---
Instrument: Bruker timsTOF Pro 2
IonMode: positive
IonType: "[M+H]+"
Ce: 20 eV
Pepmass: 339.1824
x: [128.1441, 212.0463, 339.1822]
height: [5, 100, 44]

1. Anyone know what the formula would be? C19H22N4O2
2. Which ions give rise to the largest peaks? 212.0463 C11H6N3O2+, 128.1441 C8H18N+
3. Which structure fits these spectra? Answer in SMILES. CCC1CCCN(C(=O)c2c[nH]n3c2nc(=O)c2ccccc23)CC1
4. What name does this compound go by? 3-(4-ethylazepane-1-carbonyl)-1H,5H-pyrazolo[1,5-a]quinazolin-5-one
